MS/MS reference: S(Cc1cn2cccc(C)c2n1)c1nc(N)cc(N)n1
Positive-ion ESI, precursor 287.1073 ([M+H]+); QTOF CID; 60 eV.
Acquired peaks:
strong (>30%): 119.061 145.077 92.050
weak (<5%): 91.055 117.058 118.066
